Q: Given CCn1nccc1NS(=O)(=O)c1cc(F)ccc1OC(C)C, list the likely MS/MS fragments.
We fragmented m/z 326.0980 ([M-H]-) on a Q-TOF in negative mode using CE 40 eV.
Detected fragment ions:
[92.0256, 11](C4H2N3-) [93.0333, 15](C6H5O-) [109.0642, 5] [110.0171, 12] [111.0254, 18](C6H4FO-) [126.0118, 100] [135.0245, 4] [149.0279, 12] [156.9952, 16](C6H5O3S-) [162.0357, 40] [175.0314, 6] [204.0583, 5] [268.0201, 52](C10H7FN3O3S-) [282.0363, 21](C11H9FN3O3S-) [284.0519, 23](C11H11FN3O3S-) [326.0980, 5](C14H17FN3O3S-)
CCS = 169.1
